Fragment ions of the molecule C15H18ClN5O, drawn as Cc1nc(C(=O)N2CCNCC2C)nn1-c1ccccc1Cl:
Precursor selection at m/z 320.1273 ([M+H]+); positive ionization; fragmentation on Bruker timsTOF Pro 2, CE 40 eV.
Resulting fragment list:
**large** 220.0278 [C10H7ClN3O+],219.0439 [C10H8ClN4+],263.0705 [C12H12ClN4O+]
**medium** 151.0065,303.1042 [C15H16ClN4O+]
**small** 238.0387,179.0013,123.0002,302.1171 [C15H17ClN5+],139.0064,111.0008 [C6H4Cl+],277.0861 [C13H14ClN4O+],194.0490 [C9H9ClN3+],99.0008
CCS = 173.4
